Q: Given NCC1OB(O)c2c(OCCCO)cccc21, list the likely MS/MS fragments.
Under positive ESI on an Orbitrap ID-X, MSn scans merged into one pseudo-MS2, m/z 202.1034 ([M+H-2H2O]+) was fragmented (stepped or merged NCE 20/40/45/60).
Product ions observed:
Mass | 91.054 | 117.051 | 118.065 | 135.061 | 144.062 | 145.069 | 146.077 | 161.064 | 162.072 | 172.056 | 174.072 | 202.104
int | 66 | 71 | 58 | 86 | 95 | 84 | 128 | 77 | 206 | 60 | 786 | 999
annotation | C7H7+ | C7H6BO+ | C8H8N+ | C7H8BO2+ | C8H7BNO+ | C8H8BNO+ | C8H9BNO+ | C8H8BNO2+ | C8H9BNO2+ | C9H7BNO2+ | C9H9BNO2+ | C11H13BNO2+
